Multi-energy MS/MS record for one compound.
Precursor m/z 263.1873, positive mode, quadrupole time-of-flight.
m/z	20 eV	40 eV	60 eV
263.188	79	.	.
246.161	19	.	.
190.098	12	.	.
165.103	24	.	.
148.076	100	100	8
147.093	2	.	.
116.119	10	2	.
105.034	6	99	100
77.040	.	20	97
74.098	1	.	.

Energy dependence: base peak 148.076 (C9H10NO+) at low CE -> 105.034 (C7H5O+) at high CE.
adduct	[M+H]+
fragments	246.161 C14H20N3O+; 190.098 C10H12N3O+; 148.076 C9H10NO+; 116.119 C5H14N3+; 105.034 C7H5O+; 77.040 C6H5+
formula	C14H22N4O
smiles	CCC(C)NC(N)=NCCNC(=O)c1ccccc1
